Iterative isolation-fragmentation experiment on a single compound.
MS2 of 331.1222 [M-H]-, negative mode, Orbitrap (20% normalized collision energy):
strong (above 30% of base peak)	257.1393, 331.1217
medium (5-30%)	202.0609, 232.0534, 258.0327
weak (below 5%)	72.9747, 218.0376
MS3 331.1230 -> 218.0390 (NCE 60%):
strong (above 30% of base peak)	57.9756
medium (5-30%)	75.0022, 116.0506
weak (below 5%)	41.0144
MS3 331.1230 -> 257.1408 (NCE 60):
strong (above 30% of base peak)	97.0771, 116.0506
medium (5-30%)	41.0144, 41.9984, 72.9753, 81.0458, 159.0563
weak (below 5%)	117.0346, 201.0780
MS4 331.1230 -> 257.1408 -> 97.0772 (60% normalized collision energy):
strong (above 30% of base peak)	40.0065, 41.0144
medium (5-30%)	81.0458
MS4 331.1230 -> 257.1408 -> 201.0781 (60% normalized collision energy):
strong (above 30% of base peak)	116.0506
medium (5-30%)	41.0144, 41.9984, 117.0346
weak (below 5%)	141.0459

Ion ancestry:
C16H19N4O2S- -(C6H11NO)-> C10H8N3OS-
1. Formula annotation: C16H20N4O2S
2. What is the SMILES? CC(C)(C)NC(=O)CSc1nc(=O)c(-c2ccccc2)c(N)[nH]1
